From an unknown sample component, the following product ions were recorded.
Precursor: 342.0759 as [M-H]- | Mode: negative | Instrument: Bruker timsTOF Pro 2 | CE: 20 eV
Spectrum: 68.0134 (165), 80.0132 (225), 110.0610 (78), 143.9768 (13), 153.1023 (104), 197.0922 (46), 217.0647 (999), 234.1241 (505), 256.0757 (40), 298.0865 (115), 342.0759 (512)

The [M-H]- assignment implies a neutral mass of 342.0759 + 1.0073 = 343.0832 Da.
Candidates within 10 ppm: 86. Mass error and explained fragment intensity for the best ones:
C7H15F5N5O3P -0.3 ppm, 60%
C15H14N5O3P -0.7 ppm, 61%
C16H14ClN5O2 -1.2 ppm, 59%
C13H17N3O6S -1.8 ppm, 78%
C12H15FN5O4P -4.1 ppm, 61%
C13H17N3O6S was retained as the molecular formula: -1.8 ppm, RDBE 7, best fragment agreement.
Subformula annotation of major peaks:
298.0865 C12H16N3O4S-, loss of carbon dioxide (CO2)
256.0757 C10H14N3O3S-, loss of C3H2O3
217.0647 C8H13N2O3S-, loss of C5H3NO3
197.0922 C9H13N2O3-, loss of C4H3NO3S
153.1023 C8H13N2O-, loss of C5H3NO5S
110.0610 C6H8NO-, loss of C7H8N2O5S
80.0132 C4H2NO-, loss of C9H14N2O5S
68.0134 C3H2NO-, loss of C10H14N2O5S
Substructure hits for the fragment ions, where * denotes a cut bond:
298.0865 *C1(C(=O)N2CCN(S(=O)(=O)Cc3ccon3)CC2)CC1
197.0922 *N1CCN(C(=O)C2(C(=O)O)CC2)CC1
153.1023 *N1CCN(C(=O)C2(*)CC2)CC1
80.0132 *Cc1ccon1
Answer: C13H17N3O6S, O=C(O)C1(C(=O)N2CCN(S(=O)(=O)Cc3ccon3)CC2)CC1
